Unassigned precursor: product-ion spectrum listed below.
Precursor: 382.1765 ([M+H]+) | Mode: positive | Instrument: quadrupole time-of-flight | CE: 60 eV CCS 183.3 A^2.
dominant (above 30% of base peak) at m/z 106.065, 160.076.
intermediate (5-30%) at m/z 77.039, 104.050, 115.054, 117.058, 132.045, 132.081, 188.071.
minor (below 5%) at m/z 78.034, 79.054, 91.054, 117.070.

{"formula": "C21H23N3O4", "smiles": "CC(OC(=O)c1cccc(N2CCCC2=O)c1)C(=O)NCCc1ccncc1"}
